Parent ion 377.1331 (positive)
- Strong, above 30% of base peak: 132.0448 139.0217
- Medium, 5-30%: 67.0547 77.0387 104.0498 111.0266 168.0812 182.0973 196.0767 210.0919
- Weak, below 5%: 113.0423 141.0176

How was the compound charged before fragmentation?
[M+H]+
What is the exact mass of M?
376.1245
Deduce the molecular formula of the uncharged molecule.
C22H20N2O2S
Write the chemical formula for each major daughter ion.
182.0973 C13H12N+; 139.0217 C7H7OS+; 132.0448 C8H6NO+; 104.0498 C7H6N+; 77.0387 C6H5+
Substructure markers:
77.0387 = phenyl
Which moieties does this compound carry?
amide, nitrile, benzene ring, thiophene
Top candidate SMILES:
Cc1cc(C(=O)Nc2ccccc2COc2ccc(CC#N)cc2)sc1C
MS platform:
Bruker timsTOF Pro 2
Energy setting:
60 eV
Collision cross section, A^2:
187.5
